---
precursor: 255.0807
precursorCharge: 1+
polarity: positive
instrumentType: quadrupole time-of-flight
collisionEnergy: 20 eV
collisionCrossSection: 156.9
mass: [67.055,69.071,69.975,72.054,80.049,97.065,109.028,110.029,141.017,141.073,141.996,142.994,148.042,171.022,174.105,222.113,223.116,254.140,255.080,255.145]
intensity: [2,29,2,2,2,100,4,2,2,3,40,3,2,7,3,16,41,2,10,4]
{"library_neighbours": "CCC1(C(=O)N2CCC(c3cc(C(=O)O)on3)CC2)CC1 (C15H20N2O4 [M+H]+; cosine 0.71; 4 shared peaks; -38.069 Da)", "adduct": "[M+H-H2O]+", "formula": "C11H16N2O4S", "fragments": "171.022 C6H7N2O2S+, 141.996 C5H4NO2S+, 97.065 C6H9O+, 69.071 C5H9+", "smiles": "CCCC(CNC(=O)c1cc(OC)ns1)C(=O)O", "name": "2-{[(3-methoxy-1,2-thiazol-5-yl)formamido]methyl}pentanoic acid"}
